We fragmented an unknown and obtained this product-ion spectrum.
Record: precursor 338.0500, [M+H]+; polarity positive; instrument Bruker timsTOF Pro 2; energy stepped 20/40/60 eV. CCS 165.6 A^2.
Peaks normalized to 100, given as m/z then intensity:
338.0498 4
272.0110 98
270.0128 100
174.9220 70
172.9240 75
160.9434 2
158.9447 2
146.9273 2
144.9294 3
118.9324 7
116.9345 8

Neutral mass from [M+H]+: 338.0500 - 1.0073 = 337.0427 Da.
Allowing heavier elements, C14H16BrN3O2 fits at +0.4 ppm (RDBE 8).
Candidate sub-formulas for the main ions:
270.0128 C11H13BrNO2+, loss of C3H4N2
172.9240 C5H2BrO2+, loss of C9H15N3
116.9345 C3H2Br+, loss of C11H15N3O2
Which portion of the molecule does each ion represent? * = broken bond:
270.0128 *CC1CCCCN1C(=O)c1ccc(Br)o1
172.9240 *C(=O)c1ccc(Br)o1
Verdict: O=C(c1ccc(Br)o1)N1CCCCC1Cn1cccn1 (formula C14H16BrN3O2).
Be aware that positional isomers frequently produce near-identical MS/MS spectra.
